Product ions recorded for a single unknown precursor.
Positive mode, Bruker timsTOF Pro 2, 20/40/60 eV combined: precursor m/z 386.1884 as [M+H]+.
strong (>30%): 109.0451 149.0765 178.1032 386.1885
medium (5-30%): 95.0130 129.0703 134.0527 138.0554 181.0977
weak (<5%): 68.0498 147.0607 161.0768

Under [M+H]+, neutral M equals 386.1884 - 1.0073 = 385.1811 Da.
Elemental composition C21H24FN3O3 (+2.5 ppm, RDBE 11), picked from 77 formulas within 10 ppm.
Proposed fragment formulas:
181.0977 C9H13N2O2+, loss of C12H12FNO
178.1032 C11H13FN+, loss of C10H12N2O3
149.0765 C10H10F+, loss of C11H15N3O3
109.0451 C7H6F+, loss of C14H19N3O3; fluorobenzyl
95.0130 C5H3O2+, loss of C16H22FN3O
Our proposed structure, C1CN(C(=O)CN2CCCC2c2ccc(F)cc2)CCN1C(=O)c1ccco1, matches the formula C21H24FN3O3.
